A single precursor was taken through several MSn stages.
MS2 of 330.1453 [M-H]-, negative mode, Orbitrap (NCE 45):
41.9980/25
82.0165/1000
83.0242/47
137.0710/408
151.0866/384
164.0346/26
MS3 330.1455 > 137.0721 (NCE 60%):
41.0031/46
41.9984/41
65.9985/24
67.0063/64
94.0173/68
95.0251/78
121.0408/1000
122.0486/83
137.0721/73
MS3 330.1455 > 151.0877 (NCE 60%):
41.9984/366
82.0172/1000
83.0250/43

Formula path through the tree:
C17H20N3O4- -(C10H11NO3)-> C7H9N2O-
C17H20N3O4- -(C9H9NO3)-> C8H11N2O-
Formula	C17H21N3O4
Smiles	COc1cc(NC(=O)Cn2cnc(C(C)C)cc2=O)cc(OC)c1
